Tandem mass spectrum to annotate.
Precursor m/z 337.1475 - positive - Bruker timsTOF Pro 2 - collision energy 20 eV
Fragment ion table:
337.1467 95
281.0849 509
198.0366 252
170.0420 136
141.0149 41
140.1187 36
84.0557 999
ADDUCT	[M+H]+
NEUTRAL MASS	336.1398
PRECURSOR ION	C16H19F2N4O2+
FRAGMENTS	281.0849 C12H11F2N4O2+; 198.0366 C9H6F2NO2+; 170.0420 C8H6F2NO+; 141.0149 C7H3F2O+; 140.1187 C7H14N3+; 84.0557 C3H6N3+
NEUTRAL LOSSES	C4H8 (butene) to 281.0849
FORMULA	C16H18F2N4O2
RDBE	9
GROUPS	amide; benzene ring; pyrazole; aryl fluoride
SMILES	CC(C)(C)n1cc(NC(=O)CNC(=O)c2cc(F)cc(F)c2)cn1
NAME	N-(1-tert-butyl-1H-pyrazol-4-yl)-2-[(3,5-difluorophenyl)formamido]acetamide
